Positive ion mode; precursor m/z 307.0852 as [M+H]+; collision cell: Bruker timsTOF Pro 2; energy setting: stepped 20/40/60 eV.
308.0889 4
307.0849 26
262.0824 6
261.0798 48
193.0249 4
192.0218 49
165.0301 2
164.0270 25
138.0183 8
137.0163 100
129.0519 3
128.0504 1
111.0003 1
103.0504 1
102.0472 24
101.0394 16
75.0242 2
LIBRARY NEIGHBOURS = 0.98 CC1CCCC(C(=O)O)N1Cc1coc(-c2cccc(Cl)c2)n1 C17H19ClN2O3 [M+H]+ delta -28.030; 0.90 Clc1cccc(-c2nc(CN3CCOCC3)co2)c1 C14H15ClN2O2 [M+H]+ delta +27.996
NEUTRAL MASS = 306.0771
FORMULA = C15H15ClN2O3
PRECURSOR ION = C15H16ClN2O3+
NEUTRAL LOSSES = CH2O2 (formic acid (or H2O + CO)) to 261.0798
SMILES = O=C(O)C1CCCN1Cc1coc(-c2cccc(Cl)c2)n1
NAME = 1-{[2-(3-chlorophenyl)-1,3-oxazol-4-yl]methyl}pyrrolidine-2-carboxylic acid
